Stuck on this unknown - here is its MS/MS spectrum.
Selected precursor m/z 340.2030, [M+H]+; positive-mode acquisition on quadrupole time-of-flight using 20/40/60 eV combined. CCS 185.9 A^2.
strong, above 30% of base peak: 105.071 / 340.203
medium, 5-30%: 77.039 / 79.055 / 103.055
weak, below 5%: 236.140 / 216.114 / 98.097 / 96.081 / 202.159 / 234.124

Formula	C20H25N3O2
Smiles	Cc1ccc(CN2CCC(CNC(=O)c3cccc(=O)[nH]3)CC2)cc1
